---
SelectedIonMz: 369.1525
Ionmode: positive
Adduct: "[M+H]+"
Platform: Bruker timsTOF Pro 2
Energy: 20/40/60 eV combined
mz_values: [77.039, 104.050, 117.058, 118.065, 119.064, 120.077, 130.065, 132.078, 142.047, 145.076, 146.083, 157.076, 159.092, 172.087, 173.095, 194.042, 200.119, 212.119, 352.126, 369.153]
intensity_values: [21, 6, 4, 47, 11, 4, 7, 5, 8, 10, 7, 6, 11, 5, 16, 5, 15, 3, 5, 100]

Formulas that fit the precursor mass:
C17H27F3OS2 (-0.9 ppm), C20H18F2N4O (+1.0 ppm), C14H25F5O3S (+2.1 ppm), C12H25ClF4N4S (+7.5 ppm), C10H22FN8O4P (-9.1 ppm); 91 CHNOPSFCl formulas within 10 ppm
Candidate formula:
C20H18F2N4O
Report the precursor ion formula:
C20H19F2N4O+
Best-matching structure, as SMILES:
Cc1c(NC2CCN(c3c(F)cccc3F)C2=O)cnn1-c1ccccc1
